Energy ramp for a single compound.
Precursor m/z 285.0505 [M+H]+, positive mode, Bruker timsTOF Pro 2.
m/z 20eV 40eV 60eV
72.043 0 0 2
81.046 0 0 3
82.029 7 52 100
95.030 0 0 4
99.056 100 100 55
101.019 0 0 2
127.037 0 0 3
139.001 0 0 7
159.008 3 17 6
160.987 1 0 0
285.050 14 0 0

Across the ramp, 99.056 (C4H7N2O+) is the base peak at the low end and 82.029 (C4H4NO+) at the high end.
List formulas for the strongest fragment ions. 159.008 C7H5F2S+, 99.056 C4H7N2O+, 82.029 C4H4NO+. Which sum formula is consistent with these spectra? C12H10F2N2O2S. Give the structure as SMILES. Cc1cc(NC(=O)CSc2ccc(F)c(F)c2)on1.
